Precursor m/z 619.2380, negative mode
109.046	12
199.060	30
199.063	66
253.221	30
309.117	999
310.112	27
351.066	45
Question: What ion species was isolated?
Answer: [2M-H]-
Question: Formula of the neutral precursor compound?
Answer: C17H15FN4O
Question: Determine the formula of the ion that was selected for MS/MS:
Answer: C34H29F2N8O2-
Question: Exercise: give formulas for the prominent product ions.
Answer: 199.063 C10H7N4O-
Question: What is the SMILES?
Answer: Cc1n[nH]c(-c2ccc(NC(=O)Cc3cccc(F)c3)cc2)n1
Question: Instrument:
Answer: Bruker timsTOF Pro 2
Question: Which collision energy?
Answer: stepped 20/40/60 eV
Question: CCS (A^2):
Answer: 250.3
